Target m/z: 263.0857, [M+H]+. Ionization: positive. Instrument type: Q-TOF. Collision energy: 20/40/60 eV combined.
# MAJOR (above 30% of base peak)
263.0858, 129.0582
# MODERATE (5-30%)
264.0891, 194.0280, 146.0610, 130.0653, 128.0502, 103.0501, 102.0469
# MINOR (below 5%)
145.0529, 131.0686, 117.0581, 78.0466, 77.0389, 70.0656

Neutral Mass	262.0776
Candidate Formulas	C10H15FN2O3S (-1.2 ppm), C7H13F3N2O5 (+2.9 ppm), C13H14N2O2S (+3.1 ppm), C6H17ClFN4O2P (+8.6 ppm), C7H14ClF3N4O (-9.2 ppm); 33 CHNOPSFCl formulas within 10 ppm
Formula	C13H14N2O2S
Precursor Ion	C13H15N2O2S+
Diagnostic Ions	77.0389 = phenyl
Smiles	O=S(=O)(c1cccc2ncccc12)N1CCCC1
